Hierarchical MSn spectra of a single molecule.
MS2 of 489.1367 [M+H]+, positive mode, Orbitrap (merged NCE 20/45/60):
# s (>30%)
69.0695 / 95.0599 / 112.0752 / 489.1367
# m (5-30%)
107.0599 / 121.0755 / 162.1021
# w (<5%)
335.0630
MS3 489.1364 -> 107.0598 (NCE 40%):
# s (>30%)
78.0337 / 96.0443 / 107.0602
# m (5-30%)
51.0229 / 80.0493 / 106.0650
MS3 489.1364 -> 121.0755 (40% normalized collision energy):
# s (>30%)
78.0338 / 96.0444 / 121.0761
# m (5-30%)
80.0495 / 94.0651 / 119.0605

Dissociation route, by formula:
C21H25N6O4S2+ -(C15H18N4O4S2)-> C6H7N2+
C21H25N6O4S2+ -(C14H16N4O4S2)-> C7H9N2+
{"formula": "C21H24N6O4S2", "smiles": "O=C(c1nnc(-c2csc(S(=O)(=O)N3CCN(c4ccccn4)CC3)c2)o1)N1CCCCC1", "name": "1-({4-[5-(PIPERIDINE-1-CARBONYL)-1,3,4-OXADIAZOL-2-YL]THIOPHEN-2-YL}SULFONYL)-4-(PYRIDIN-2-YL)PIPERAZINE"}
